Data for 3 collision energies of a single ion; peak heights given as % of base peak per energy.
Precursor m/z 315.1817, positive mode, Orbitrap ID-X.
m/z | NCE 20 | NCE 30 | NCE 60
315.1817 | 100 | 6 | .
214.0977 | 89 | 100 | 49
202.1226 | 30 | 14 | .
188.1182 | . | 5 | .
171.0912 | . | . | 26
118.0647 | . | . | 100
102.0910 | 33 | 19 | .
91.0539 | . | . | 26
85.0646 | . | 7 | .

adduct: [M+H]+
fragments: 214.0977 C12H12N3O+; 171.0912 C11H11N2+; 102.0910 C5H12NO+
formula: C17H22N4O2
smiles: Cc1nn(-c2ccccc2)c(C)c1NC(=O)NCC1CCCO1
